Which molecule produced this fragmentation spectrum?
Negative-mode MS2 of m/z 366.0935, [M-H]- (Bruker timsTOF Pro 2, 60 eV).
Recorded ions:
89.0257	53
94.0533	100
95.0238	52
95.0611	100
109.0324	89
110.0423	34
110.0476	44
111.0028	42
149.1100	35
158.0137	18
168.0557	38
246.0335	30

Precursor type [M-H]-; M(neutral) = 366.0935 + 1.0073 = 367.1008 Da.
Candidates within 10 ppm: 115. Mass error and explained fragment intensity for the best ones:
C15H16F2N5O2P -0.5 ppm, 100%
C16H18FN3O4S +1.6 ppm, 100%
C10H22N7O2PS2 -1.7 ppm, 100%
C17H14FN7S -2.1 ppm, 97%
C16H18FN3O4S or C15H16F2N5O2P? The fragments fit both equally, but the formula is C16H18FN3O4S (+1.6 ppm, RDBE 9).
Proposed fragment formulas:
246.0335 C11H8N3O2S-, loss of C5H9FO2
110.0423 C6H5FN-, loss of C10H12N2O4S
95.0611 C5H7N2-, loss of C11H10FNO4S
94.0533 C5H6N2-, loss of C11H11FNO4S
Best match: CCc1nc(S(=O)(=O)Nc2ccc(C(=O)O)cc2F)cn1CC1CC1 [C16H18FN3O4S]
